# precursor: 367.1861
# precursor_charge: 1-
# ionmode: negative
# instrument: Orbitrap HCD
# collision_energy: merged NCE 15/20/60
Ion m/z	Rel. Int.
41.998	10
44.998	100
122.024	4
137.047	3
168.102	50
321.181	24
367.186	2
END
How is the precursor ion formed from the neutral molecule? [M+HCOO]-
Formulas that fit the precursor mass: C11H27N6O3P (-1.0 ppm), C16H29F2O2P (+1.8 ppm), C17H26N2O4 (-4.2 ppm), C20H28ClF (+4.8 ppm); 11 CHNOPSFCl formulas within 5 ppm
Which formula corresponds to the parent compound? C17H26N2O4
Main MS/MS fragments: 321.181 C17H25N2O4-, 168.102 C9H14NO2-, 41.998 CNO-
Which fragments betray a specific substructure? 41.998 = cyanate
Structure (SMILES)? COc1ccc(NC(=O)NCC(O)C2CCCCC2)c(OC)c1
